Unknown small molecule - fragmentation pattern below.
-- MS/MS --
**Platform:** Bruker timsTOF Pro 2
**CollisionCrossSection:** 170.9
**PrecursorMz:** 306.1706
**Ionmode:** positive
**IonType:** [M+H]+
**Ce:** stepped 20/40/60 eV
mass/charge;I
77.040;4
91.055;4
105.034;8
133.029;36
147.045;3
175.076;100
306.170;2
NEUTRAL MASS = 305.1627
PRECURSOR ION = C17H24NO4+
FRAGMENTS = 175.076 C11H11O2+; 133.029 C8H5O2+; 105.034 C7H5O+; 91.055 C7H7+; 77.040 C6H5+
DIAGNOSTIC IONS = 105.034 = benzoyl; 91.055 = benzyl/tropylium; 77.040 = phenyl
FORMULA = C17H23NO4
RDBE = 7
GROUPS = carboxylic acid; amide; benzene ring
NAME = 3-[1-(2,2-dimethyl-2,3-dihydro-1-benzofuran-7-yl)-N-(propan-2-yl)formamido]propanoic acid
SMILES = CC(C)N(CCC(=O)O)C(=O)c1cccc2c1OC(C)(C)C2
